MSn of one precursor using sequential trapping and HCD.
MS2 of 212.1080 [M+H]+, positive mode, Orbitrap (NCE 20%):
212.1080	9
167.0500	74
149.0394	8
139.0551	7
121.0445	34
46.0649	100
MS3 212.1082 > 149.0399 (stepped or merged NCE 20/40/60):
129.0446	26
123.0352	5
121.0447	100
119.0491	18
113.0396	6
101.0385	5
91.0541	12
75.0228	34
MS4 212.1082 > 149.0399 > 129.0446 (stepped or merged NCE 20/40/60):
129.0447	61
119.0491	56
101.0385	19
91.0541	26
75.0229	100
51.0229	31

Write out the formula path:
C11H15FNO2+ -(C2H9NO)-> C9H6FO+
formula	C11H14FNO2
smiles	CN(C)C(C)(C(=O)O)c1ccc(F)cc1
